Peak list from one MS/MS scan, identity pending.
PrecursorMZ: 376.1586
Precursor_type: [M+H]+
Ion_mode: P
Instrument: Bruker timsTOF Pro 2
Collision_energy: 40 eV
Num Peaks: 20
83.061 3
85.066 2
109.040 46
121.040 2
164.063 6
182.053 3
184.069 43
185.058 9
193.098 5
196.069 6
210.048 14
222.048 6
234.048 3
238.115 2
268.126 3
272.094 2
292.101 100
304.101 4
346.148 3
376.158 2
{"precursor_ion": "C18H20F2N5O2+", "fragments": "292.101 C13H12F2N5O+, 210.048 C9H6F2N3O+, 193.098 C10H13N2O2+, 184.069 C8H8F2N3+, 109.040 C5H5N2O+", "formula": "C18H19F2N5O2", "rdbe": "11", "groups": "amide, benzene ring, imidazole, pyrazole", "smiles": "n1c(C(F)F)[nH]c2ccc(NC(=O)c3cnn(C4CCOCC4)c3C)cc12"}
